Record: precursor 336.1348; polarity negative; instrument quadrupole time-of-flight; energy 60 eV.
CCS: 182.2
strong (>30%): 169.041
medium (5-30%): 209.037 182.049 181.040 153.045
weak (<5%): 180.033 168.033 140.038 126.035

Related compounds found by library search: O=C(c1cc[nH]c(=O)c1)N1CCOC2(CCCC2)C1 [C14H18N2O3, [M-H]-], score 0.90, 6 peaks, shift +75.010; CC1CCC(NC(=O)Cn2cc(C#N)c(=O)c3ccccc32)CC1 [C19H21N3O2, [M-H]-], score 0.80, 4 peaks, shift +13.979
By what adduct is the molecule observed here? [M-H]-
neutral_monoisotopic_mass: 337.1426
Formulas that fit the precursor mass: C7H19F4N9S (+0.2 ppm), C15H23F3NO2P (+0.7 ppm), C19H19N3O3 (-1.7 ppm), C11H23F4N3O2S (-7.8 ppm); 50 CHNOPSFCl formulas within 10 ppm
Deduce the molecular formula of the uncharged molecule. C19H19N3O3
Precursor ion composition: C19H18N3O3-
What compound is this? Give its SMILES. N#Cc1cn(CC(=O)N2CCOCC2C2CC2)c2ccccc2c1=O
Name: 1-[2-(3-cyclopropylmorpholin-4-yl)-2-oxoethyl]-4-oxo-1,4-dihydroquinoline-3-carbonitrile
